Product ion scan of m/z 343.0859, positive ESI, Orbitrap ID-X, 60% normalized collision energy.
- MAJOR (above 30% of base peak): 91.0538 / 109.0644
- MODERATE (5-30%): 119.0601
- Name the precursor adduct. [M+H]+
- MolecularFormula: C16H14N4O3S
- Formula, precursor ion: C16H15N4O3S+
- Does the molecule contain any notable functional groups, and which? amide, sulfonamide, benzene ring
- Candidate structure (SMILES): Cc1ccc(S(=O)(=O)NC(=O)c2cnn(-c3ccccc3)n2)cc1
